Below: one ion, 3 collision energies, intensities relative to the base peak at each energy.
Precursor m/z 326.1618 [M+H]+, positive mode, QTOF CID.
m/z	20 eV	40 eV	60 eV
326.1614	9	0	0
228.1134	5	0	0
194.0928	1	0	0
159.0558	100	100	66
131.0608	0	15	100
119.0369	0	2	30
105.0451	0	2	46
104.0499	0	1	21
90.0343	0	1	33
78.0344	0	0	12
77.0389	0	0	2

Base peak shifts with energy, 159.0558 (C9H7N2O+) first, then 131.0608 (C8H7N2+) at the top of the ramp.
{"formula": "C17H19N5O2", "smiles": "CCc1nc(C2CCCN2C(=O)c2nc(C)n3ccccc23)no1", "name": "5-ethyl-3-(1-{3-methylimidazo[1,5-a]pyridine-1-carbonyl}pyrrolidin-2-yl)-1,2,4-oxadiazole"}
